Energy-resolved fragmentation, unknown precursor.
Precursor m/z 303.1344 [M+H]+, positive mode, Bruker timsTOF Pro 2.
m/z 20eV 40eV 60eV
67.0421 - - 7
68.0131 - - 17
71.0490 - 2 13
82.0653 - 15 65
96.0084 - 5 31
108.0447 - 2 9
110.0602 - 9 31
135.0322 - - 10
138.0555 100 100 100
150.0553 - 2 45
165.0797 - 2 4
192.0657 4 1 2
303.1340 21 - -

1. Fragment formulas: 150.0553 C8H8NO2+; 138.0555 C7H8NO2+; 135.0322 C7H5NO2+; 110.0602 C6H8NO+; 96.0084 C4H2NO2+; 82.0653 C5H8N+; 68.0131 C3H2NO+
2. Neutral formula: C16H18N2O4
3. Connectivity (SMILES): COc1ccc2c(c1)N(C(=O)c1ncoc1C(C)C)CCO2
